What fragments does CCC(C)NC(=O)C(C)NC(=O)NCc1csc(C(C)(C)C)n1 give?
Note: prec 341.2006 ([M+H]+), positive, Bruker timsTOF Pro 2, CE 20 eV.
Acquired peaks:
TALL (above 30% of base peak):
145.134 [C7H17N2O+] 197.075 [C9H13N2OS+] 268.112 [C12H18N3O2S+]
MEDIUM (5-30%):
154.069 [C8H12NS+] 171.102 [C7H13N3O2+] 240.117 [C11H18N3OS+] 323.191 [C16H27N4OS+] 341.202 [C16H29N4O2S+]
SHORT (below 5%):
74.097 [C4H12N+] 115.051 [C4H7N2O2+]
CCS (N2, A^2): 186.5
